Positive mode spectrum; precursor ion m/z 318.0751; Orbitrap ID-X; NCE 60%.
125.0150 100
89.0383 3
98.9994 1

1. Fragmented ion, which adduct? [M+H]+
2. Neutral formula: C14H12ClN5O2
3. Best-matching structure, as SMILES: C(C)(=O)Cn1cnc2c(nnn2Cc2ccccc2Cl)c1=O
4. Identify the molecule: 3-(2-chlorobenzyl)-6-(2-oxopropyl)-3,6-dihydro-7H-[1,2,3]triazolo[4,5-d]pyrimidin-7-one
